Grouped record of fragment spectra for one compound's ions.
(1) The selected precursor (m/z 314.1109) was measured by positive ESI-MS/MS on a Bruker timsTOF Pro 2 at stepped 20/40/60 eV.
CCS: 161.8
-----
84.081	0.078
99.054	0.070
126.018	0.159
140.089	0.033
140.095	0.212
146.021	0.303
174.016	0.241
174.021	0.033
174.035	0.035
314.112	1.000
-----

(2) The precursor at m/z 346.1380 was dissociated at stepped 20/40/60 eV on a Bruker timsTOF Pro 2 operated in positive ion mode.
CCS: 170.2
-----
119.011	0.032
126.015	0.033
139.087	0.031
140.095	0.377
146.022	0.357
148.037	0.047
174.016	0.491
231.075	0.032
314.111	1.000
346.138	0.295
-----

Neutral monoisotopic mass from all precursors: 345.1298 from 314.1109 as [M+H-CH3OH]+, 345.1307 from 346.1380 as [M+H]+.
{"formula": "C15H18F3N3O3", "fragments": "from the [M+H-CH3OH]+ precursor, 174.016 C7H3F3NO+; 146.021 C6H3F3N+; 140.095 C7H12N2O+; 99.054 C4H7N2O+; 84.081 C5H10N+", "name": "1-(2-methoxyethyl)-4-[3-(trifluoromethyl)pyridine-4-carbonyl]-1,4-diazepan-2-one", "smiles": "COCCN1CCCN(C(=O)c2ccncc2C(F)(F)F)CC1=O"}
